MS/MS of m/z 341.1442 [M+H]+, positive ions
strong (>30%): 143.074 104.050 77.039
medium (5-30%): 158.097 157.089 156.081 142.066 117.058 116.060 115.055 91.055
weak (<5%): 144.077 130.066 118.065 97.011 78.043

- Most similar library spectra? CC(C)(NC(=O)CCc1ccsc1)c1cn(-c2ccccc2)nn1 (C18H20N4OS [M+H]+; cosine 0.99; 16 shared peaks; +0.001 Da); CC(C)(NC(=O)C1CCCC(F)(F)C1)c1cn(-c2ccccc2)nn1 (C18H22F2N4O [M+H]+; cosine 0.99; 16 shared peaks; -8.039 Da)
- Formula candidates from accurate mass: C9H21ClN8O4 (-1.5 ppm), C13H23F2N2O4P (+1.7 ppm), C19H26Cl2O (+2.5 ppm), C18H20N4OS (+3.4 ppm), C10H16F4N8O (-4.1 ppm); 61 CHNOPSFCl formulas within 10 ppm
- Neutral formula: C18H20N4OS
- Which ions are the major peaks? 97.011 C5H5S+, 77.039 C6H5+
- Structure, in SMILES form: c1c(C(C)(C)NC(=O)CCc2cccs2)nnn1-c1ccccc1
- MS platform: Bruker timsTOF Pro 2
- Energy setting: 60 eV
- Collision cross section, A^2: 179.7
